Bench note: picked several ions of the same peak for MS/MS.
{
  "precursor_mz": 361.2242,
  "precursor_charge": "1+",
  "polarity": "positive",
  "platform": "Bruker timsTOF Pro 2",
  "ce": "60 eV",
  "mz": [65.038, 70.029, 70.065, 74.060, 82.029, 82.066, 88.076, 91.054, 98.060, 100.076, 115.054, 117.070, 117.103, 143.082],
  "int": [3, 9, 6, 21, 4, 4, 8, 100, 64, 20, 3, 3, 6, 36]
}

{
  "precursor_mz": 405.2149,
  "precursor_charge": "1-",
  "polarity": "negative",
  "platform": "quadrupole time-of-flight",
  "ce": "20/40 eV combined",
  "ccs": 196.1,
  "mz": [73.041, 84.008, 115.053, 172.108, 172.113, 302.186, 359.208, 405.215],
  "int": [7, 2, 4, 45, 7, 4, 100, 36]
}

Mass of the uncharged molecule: 360.2169 from 361.2242 as [M+H]+, 360.2167 from 405.2149 as [M+HCOO]-.
Q: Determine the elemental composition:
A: C19H28N4O3
Q: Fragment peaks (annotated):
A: from the [M+H]+ precursor, 143.082 C6H11N2O2+; 100.076 C5H10NO+; 98.060 C5H8NO+; 91.054 C7H7+; 74.060 C3H8NO+
Q: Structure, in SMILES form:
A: CNC(=O)NCC1CN(C(=O)NCC2(c3ccccc3)CCC2)CCO1
